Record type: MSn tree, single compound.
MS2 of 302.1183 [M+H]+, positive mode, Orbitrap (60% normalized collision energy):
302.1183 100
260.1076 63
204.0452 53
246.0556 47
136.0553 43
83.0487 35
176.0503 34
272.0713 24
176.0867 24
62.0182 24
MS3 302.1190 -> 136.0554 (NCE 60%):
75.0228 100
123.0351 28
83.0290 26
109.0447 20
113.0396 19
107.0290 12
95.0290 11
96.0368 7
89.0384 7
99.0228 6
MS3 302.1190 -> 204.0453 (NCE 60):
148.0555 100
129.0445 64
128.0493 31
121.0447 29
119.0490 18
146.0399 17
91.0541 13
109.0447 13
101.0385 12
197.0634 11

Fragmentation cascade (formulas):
C17H17FNO3+ -(C6H10O)-> C11H7FNO2+
{"formula": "C17H16FNO3", "smiles": "CC1(C)CC(=O)c2c(O)cc(=O)n(-c3ccc(F)cc3)c2C1"}
